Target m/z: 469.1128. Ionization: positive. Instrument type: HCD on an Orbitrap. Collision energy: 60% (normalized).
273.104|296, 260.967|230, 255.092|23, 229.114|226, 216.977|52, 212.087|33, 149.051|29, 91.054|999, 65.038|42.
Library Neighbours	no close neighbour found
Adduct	[M+H]+
Formula	C21H26BrFN2O4
Fragments	260.967 C8H7BrFN2O2+, 216.977 C7H7BrFN2+, 91.054 C7H7+
Rdbe	9
Smiles	CC(C)(C)OC(=O)Nc1cc(Br)c(NCC(O)COCc2ccccc2)cc1F
